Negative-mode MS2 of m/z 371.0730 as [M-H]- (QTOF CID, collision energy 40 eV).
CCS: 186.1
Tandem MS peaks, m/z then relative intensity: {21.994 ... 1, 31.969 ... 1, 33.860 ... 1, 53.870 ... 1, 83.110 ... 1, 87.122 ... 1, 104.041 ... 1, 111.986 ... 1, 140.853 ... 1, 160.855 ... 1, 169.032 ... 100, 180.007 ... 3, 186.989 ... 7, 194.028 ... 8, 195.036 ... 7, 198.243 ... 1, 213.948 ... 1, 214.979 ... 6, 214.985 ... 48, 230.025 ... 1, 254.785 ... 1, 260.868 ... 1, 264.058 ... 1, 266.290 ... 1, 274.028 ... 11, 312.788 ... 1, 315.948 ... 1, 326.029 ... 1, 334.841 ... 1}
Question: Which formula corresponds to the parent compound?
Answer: C15H20N2O5S2
Question: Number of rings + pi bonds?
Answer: 7
Question: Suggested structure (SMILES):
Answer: C1N(C(=O)C2CC2)CCN1S(=O)(=O)c1cc(S(C)(=O)=O)ccc1C
